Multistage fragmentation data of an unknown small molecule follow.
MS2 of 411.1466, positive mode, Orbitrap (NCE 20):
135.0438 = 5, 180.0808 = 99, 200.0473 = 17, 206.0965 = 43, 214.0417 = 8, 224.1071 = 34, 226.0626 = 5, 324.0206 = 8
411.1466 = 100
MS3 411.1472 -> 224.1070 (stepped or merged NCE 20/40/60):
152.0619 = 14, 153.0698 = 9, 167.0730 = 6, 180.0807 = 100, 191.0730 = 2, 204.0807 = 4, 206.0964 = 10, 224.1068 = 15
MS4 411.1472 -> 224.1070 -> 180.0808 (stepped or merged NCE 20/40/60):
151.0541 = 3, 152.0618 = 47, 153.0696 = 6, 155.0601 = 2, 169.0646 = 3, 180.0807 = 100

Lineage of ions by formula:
C23H24ClN2O3+ -(C8H10ClNO2)-> C15H14NO+ -(C2H4O)-> C13H10N+
1. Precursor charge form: [M+H]+
2. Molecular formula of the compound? C23H23ClN2O3
3. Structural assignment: c1(NCC(O)Cn2c3ccccc3c3ccccc32)cc(OC)c(Cl)cc1OC
